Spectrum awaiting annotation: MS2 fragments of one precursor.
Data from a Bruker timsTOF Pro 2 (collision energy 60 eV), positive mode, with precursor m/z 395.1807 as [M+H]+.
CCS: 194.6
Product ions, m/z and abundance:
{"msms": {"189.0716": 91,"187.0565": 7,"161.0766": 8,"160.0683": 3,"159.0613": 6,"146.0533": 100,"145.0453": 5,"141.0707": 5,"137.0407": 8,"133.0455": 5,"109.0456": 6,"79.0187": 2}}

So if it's [M+H]+, the molecule itself is 395.1807 - 1.0073 = 394.1734 Da.
formula_candidates=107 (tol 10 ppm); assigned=C20H27FN2O3S; error=+2.0 ppm; rdbe=8
Subformula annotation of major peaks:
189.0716 C12H10FO+, loss of C8H18N2O2S
187.0565 C12H8FO+, loss of C8H20N2O2S
161.0766 C11H10F+, loss of C9H18N2O3S
159.0613 C11H8F+, loss of C9H20N2O3S
146.0533 C10H7F+, loss of C10H21N2O3S
145.0453 C10H6F+, loss of C10H22N2O3S
109.0456 C7H6F+, loss of C13H22N2O3S; fluorobenzyl
The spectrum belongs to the C20H27FN2O3S compound Cc1c(F)cccc1-c1ccc(CN2CCCC(CN(C)S(C)(=O)=O)C2)o1.
